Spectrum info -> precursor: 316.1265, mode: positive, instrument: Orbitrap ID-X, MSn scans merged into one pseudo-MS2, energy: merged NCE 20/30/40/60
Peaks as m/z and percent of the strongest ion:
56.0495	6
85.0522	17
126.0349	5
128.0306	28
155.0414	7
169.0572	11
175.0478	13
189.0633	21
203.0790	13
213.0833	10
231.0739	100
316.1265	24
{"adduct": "[M+H]+", "formula": "C14H16F3N3O2", "smiles": "O=C(NC1CC1)C1CN(c2ncccc2C(F)(F)F)CCO1", "name": "N-cyclopropyl-4-[3-(trifluoromethyl)pyridin-2-yl]morpholine-2-carboxamide"}
